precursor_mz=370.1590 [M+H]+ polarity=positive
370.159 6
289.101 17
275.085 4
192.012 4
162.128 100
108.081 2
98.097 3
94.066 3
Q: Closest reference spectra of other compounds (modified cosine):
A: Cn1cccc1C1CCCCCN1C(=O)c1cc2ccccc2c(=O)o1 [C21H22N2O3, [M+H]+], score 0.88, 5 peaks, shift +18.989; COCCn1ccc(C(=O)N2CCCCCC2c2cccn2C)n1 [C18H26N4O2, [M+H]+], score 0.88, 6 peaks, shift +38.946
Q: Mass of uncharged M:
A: 369.1511
Q: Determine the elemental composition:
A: C20H23N3O2S
Q: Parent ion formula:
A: C20H24N3O2S+
Q: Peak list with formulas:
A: 289.101 C15H17N2O2S+; 275.085 C14H15N2O2S+; 162.128 C11H16N+
Q: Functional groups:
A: amide; thiophene
Q: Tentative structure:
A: Cn1cccc1C1CCCCCN1C(=O)Cc1coc(-c2cccs2)n1
Q: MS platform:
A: Bruker timsTOF Pro 2
Q: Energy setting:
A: 20 eV
Q: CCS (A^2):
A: 182.1
